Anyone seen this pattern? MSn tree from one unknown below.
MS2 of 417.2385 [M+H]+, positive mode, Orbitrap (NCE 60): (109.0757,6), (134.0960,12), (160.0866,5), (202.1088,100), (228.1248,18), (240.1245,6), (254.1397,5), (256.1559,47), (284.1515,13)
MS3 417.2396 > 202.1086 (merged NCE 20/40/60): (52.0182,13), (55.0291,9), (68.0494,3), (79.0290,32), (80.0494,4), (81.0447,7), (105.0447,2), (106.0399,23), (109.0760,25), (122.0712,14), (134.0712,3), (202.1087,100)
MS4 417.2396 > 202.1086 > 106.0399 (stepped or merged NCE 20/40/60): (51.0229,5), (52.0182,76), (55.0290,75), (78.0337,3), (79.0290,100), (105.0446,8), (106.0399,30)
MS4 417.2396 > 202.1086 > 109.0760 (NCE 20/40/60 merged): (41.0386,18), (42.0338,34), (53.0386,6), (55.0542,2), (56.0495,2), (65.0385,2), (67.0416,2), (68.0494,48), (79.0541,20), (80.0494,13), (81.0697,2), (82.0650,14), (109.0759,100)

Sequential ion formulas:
C24H29N6O+ -(C14H17NO)-> C10H12N5+ -(C5H8N2)-> C5H4N3+
C24H29N6O+ -(C14H17NO)-> C10H12N5+ -(C4H3N3)-> C6H9N2+
{"formula": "C24H28N6O", "smiles": "Cc1cc(C)n(-c2ccnc(N3CCC(C(=O)N4CCc5ccccc5C4)CC3)n2)n1", "name": "2-{1-[4-(3,5-DIMETHYL-1H-PYRAZOL-1-YL)PYRIMIDIN-2-YL]PIPERIDINE-4-CARBONYL}-1,2,3,4-TETRAHYDROISOQUINOLINE"}
